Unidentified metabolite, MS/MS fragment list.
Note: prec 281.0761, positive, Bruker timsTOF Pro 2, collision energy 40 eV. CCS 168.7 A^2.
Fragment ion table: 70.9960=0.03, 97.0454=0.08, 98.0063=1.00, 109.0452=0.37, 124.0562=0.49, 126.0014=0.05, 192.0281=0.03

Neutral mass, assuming [M+H]+: 281.0761 - 1.0073 = 280.0688 Da.
Accurate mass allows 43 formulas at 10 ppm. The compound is C13H13FN2O2S (+2.3 ppm, 8 rings plus double bonds).
Formulas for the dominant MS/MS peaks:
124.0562 C7H7FN+, loss of C6H7NO2S
109.0452 C7H6F+, loss of C6H8N2O2S; fluorobenzyl
98.0063 C4H4NS+, loss of C9H10FNO2
97.0454 C6H6F+, loss of C7H8N2O2S
Here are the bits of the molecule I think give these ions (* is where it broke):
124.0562 *NCc1ccc(F)cc1
109.0452 *Cc1ccc(F)cc1
98.0063 *Cc1ncc(*)s1
97.0454 *c1ccc(F)cc1
Best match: COCc1ncc(C(=O)NCc2ccc(F)cc2)s1 [C13H13FN2O2S]
